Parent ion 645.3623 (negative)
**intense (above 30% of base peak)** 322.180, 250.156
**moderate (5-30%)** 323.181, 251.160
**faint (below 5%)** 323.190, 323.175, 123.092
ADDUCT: [2M-H]-
FORMULA: C16H25N3O4
PRECURSOR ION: C32H49N6O8-
FRAGMENTS: 250.156 C13H20N3O2-, 123.092 C7H11N2-
RDBE: 6
SMILES: CC(C)(C)n1cc(C(=O)N(CCC(=O)O)C2CCOCC2)cn1
INSTRUMENT: Bruker timsTOF Pro 2
COLLISION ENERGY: stepped 20/40/60 eV
CCS: 258.7
